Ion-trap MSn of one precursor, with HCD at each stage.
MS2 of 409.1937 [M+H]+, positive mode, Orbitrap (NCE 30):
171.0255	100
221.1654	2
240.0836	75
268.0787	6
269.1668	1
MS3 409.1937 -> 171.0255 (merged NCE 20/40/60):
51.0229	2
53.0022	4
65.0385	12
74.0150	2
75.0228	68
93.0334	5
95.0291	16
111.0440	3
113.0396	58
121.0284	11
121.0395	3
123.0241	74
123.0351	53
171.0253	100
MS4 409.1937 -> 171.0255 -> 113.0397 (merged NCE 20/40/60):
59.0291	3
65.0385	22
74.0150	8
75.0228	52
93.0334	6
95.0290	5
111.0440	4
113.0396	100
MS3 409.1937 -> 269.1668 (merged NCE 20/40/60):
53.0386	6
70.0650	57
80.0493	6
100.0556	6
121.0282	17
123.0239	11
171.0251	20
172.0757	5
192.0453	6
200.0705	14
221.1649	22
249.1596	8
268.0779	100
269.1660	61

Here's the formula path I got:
C21H27F2N2O4+ -(C13H22N2O2)-> C8H5F2O2+
Based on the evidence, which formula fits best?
C21H26F2N2O4
Structure, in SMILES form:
c1ccc(OC(F)F)c(C(=O)N2CCCC2C(=O)N2CC(C3CCOCC3)C2)c1
